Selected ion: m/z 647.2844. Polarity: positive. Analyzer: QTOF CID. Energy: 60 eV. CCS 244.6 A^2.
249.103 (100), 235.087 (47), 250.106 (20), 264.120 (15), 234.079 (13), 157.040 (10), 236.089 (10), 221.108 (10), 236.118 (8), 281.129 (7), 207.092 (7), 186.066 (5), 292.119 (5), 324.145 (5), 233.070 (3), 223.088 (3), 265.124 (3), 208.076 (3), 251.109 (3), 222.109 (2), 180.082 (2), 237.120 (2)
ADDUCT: [2M+H]+
FORMULA: C17H17N5O2
GROUPS: amide, methoxy, benzene ring
SMILES: COC(C(=O)Nc1cccc(-c2nnnn2C)c1)c1ccccc1
NAME: 2-methoxy-N-[3-(1-methyl-1H-1,2,3,4-tetrazol-5-yl)phenyl]-2-phenylacetamide
